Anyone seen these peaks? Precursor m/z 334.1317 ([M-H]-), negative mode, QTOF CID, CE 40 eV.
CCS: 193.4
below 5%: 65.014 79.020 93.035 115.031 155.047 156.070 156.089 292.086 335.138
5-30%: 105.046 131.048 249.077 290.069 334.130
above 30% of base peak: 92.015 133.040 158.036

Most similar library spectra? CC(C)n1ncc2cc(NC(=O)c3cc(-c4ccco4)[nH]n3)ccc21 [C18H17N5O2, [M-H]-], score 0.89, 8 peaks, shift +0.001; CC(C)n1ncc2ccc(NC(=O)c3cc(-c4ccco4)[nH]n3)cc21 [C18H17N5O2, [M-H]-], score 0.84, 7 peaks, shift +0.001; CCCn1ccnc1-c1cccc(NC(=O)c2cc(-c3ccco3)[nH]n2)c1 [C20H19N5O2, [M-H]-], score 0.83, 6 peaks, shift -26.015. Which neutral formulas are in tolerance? C18H17N5O2 (+2.2 ppm), C16H22N3O3P (-2.7 ppm), C8H24ClFN7O2P (-3.5 ppm), C18H25NOS2 (+3.6 ppm), C15H23F2NO3S (+6.9 ppm); 49 CHNOPSFCl formulas within 10 ppm. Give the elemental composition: C18H17N5O2. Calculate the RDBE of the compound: 13. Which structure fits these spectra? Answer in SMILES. CC(C)n1cc2ccc(NC(=O)c3cc(-c4ccco4)[nH]n3)cc2n1. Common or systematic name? 5-(furan-2-yl)-N-[2-(propan-2-yl)-2H-indazol-6-yl]-1H-pyrazole-3-carboxamide.
